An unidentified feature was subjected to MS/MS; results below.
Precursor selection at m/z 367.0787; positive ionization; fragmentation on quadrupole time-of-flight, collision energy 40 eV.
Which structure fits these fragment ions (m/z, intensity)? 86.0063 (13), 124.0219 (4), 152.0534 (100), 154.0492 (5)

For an [M+H]+ ion, the uncharged species has mass 367.0787 - 1.0073 = 366.0714 Da.
Elemental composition C16H18N2O4S2 (+1.7 ppm, RDBE 9), picked from 160 formulas within 10 ppm.
Can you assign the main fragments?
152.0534 C8H10NS+, loss of C8H9NO4S
124.0219 C6H6NS+, loss of C10H13NO4S
86.0063 C3H4NS+, loss of C13H15NO4S
Proposed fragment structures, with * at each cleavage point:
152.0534 *C1(c2nccs2)CCCC1
86.0063 *c1nccs1
Our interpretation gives N-[1-(1,3-thiazol-2-yl)cyclopentyl]-2,3-dihydro-1,4-benzodioxine-6-sulfonamide (C16H18N2O4S2): O=S(=O)(NC1(c2nccs2)CCCC1)c1ccc2c(c1)OCCO2
